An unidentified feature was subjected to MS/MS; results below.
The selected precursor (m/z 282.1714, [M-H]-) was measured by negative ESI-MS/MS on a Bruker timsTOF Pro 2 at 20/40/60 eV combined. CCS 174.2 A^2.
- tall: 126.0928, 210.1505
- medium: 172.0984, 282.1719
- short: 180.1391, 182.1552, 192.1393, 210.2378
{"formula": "C15H25NO4", "smiles": "O=C(O)CCN(CC1CCCO1)C(=O)C1CCCCC1"}
